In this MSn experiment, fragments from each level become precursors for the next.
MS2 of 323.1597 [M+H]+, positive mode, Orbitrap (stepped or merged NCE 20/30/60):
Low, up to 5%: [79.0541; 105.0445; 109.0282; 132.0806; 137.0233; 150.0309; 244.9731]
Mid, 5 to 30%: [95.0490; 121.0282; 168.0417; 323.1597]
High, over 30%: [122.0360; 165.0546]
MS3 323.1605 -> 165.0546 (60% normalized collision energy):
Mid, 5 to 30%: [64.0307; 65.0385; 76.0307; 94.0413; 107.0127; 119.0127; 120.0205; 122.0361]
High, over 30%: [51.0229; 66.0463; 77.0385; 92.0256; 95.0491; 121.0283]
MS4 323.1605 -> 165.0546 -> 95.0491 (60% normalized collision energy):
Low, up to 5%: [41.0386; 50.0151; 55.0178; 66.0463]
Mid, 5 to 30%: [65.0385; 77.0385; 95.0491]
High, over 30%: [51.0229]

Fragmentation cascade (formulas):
C16H23N2O5+ -(C7H14N2O2)-> C9H9O3+ -(C3H2O2)-> C6H7O+
Q: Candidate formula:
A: C16H22N2O5
Q: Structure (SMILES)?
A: COc1cccc(C(=O)N2CCN(C(C)C(=O)O)CC2)c1OC
